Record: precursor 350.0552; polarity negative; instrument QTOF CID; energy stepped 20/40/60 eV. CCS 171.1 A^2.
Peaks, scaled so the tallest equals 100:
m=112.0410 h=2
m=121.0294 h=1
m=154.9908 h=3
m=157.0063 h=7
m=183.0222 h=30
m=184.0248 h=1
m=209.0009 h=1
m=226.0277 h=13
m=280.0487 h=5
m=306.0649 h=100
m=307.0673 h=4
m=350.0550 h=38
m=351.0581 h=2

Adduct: [M-H]-
Neutral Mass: 351.0622
Precursor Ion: C15H13ClN3O5-
Fragments: 306.0649 C14H13ClN3O3-, 280.0487 C12H11ClN3O3-, 226.0277 C10H9ClNO3-, 183.0222 C9H8ClO2-, 157.0063 C7H6ClO2-
Neutral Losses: CO2 (carbon dioxide) to 306.0649
Formula: C15H14ClN3O5
Rdbe: 10
Groups: carboxylic acid, amide, benzene ring, pyrazole, aryl chloride
Smiles: C1COc2c(Cl)cc(CC(=O)Nc3ccn(CC(=O)O)n3)cc2O1
